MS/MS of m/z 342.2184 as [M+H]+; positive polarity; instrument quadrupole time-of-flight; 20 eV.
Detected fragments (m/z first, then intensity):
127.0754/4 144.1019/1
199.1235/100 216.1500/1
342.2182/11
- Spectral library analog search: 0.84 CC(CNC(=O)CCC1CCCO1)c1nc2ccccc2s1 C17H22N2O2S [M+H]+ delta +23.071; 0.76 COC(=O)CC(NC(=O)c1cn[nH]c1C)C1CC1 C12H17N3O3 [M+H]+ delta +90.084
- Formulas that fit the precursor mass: C15H30F3N3S (-0.4 ppm), C11H29FN7O2P (+2.0 ppm), C20H27N3O2 (+2.3 ppm), C13H24FN9O (+6.9 ppm), C13H32N3O5P (+9.3 ppm); 29 CHNOPSFCl formulas within 10 ppm
- Write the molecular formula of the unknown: C20H27N3O2
- What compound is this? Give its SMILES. Cc1cc(C)n(-c2ccc(C(C)NC(=O)CCC3CCCO3)cc2)n1
